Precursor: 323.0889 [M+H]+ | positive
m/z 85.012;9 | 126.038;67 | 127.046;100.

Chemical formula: C15H18N2O2S2
Which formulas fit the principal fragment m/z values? 127.046 C6H9NS+, 126.038 C6H8NS+
Structure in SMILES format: CSCC(=O)Nc1ccc(OCc2sc(C)nc2C)cc1
Instrument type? Bruker timsTOF Pro 2
Energy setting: 40 eV
CCS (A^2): 175.6
